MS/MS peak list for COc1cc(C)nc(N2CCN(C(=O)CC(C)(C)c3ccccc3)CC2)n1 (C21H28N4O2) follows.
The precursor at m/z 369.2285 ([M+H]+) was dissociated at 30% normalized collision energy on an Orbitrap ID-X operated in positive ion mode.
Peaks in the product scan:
119.0852, 396 "C9H11+"
166.0974, 108 "C8H12N3O+"
207.1236, 23 "C10H15N4O+"
209.1399, 999 "C10H17N4O+"
369.2291, 110 "C21H29N4O2+"
